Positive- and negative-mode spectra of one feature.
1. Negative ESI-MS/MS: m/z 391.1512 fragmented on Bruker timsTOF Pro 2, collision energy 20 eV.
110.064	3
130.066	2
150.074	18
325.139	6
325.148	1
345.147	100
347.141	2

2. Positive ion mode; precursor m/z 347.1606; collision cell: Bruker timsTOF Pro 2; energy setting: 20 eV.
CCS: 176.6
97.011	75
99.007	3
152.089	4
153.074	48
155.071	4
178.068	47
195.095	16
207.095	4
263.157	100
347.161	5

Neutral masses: 346.1530 from 391.1512 as [M+HCOO]-; 346.1533 from 347.1606 as [M+H]+.
formula	C16H24F2N2O2S
fragments	from the [M+H]+ precursor, 263.157 C15H23N2S+, 195.095 C10H15N2S+, 178.068 C10H12NS+, 153.074 C9H13S+, 97.011 C5H5S+
smiles	c1(C(CC(C)C)NC(=O)N2CCOC(C)(C(F)F)C2)cccs1
